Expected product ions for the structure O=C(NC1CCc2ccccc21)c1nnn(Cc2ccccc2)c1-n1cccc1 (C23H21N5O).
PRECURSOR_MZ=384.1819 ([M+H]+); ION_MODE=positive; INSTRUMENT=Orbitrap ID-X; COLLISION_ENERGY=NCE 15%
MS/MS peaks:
- short [below 5%]: 195.0918, 223.0869, 212.1185
- medium [5-30%]: 117.0698 [C9H9+], 91.0542 [C7H7+], 251.0931 [C14H11N4O+]
- tall [above 30% of base peak]: 268.1195 [C14H14N5O+]
